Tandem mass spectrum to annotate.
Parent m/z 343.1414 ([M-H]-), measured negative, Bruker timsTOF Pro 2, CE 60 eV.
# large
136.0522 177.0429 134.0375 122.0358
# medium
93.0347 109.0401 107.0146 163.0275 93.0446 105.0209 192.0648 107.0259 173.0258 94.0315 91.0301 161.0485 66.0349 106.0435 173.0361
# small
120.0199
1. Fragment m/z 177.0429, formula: C7H5N4O2-
2. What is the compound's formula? C17H20N4O4
3. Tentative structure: O(C)c1cc(C(=O)N2CCN(c3cc(O)ncn3)CC2)ccc1OC
